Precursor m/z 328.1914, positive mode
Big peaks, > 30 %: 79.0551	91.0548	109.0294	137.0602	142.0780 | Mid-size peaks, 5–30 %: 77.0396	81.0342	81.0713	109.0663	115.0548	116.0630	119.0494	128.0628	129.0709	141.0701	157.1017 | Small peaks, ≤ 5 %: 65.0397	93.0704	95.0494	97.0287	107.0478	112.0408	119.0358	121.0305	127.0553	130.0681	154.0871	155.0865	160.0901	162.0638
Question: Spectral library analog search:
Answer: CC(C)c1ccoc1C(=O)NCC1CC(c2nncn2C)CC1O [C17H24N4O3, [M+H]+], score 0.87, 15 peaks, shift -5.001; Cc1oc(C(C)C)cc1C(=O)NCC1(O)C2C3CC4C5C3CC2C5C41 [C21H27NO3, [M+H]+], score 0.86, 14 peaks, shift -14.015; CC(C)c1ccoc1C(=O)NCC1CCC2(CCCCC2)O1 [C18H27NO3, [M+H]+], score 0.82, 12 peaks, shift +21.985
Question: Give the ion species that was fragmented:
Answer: [M+H]+
Question: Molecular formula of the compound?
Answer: C20H25NO3
Question: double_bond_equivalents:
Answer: 9
Question: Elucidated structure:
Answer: CC(C)c1ccoc1C(=O)NCC1(O)C2C3CC4C5C3CC2C5C41
Question: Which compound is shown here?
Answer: N-({8-hydroxypentacyclo[5.4.0.0^{2,6}.0^{3,10}.0^{5,9}]undecan-8-yl}methyl)-3-(propan-2-yl)furan-2-carboxamide
Question: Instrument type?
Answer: Bruker timsTOF Pro 2
Question: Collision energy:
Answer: 60 eV
Question: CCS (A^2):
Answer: 181.5
